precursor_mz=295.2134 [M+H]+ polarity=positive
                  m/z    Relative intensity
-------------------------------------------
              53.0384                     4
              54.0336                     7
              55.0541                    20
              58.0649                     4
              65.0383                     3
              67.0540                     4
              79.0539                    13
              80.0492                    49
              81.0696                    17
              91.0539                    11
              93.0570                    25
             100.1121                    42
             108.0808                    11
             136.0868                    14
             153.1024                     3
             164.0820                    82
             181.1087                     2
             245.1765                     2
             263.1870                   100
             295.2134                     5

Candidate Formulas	C8H26N10S (-0.5 ppm), C15H26N4O2 (+1.9 ppm), C13H31N2O3P (-3.8 ppm), C14H31ClN2O2 (-4.4 ppm), C10H27ClN8 (+4.8 ppm); 6 CHNOPSFCl formulas within 5 ppm
Formula	C15H26N4O2
Fragments	263.1870 C14H23N4O+, 164.0820 C8H10N3O+, 100.1121 C6H14N+, 93.0570 C6H7N+, 80.0492 C5H6N+
Groups	amide; methoxy
Smiles	CCC(CC)(CNC(=O)C1(Cc2cn[nH]n2)CCC1)OC
Instrument	Orbitrap ID-X
Collision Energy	merged NCE 15/20/60
